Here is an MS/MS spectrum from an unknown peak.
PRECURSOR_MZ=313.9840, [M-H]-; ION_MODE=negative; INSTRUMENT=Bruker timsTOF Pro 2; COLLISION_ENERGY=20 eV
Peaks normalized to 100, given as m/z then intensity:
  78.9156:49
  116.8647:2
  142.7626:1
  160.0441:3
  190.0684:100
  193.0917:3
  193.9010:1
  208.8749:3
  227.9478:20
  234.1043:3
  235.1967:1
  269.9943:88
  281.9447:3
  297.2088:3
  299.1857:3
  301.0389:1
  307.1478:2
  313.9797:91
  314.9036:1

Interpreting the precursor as [M-H]- gives M = 313.9840 + 1.0073, i.e. 314.9913 Da.
The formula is C12H11BrFNO3 (+2.0 ppm, RDBE 7).
Going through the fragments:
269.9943 C11H10BrFNO-, loss of carbon dioxide (CO2)
227.9478 C8H4BrFNO-, loss of C4H6O2
190.0684 C11H9FNO-, loss of CHBrO2
Substructures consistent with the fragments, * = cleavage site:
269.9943 *C1CC1C(=O)NCc1ccc(Br)c(F)c1
227.9478 *C(=O)NCc1ccc(Br)c(F)c1
190.0684 *c1ccc(CNC(=O)C2CC2*)cc1F
Result: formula C12H11BrFNO3, SMILES C(=O)(NCc1ccc(Br)c(F)c1)C1CC1C(=O)O
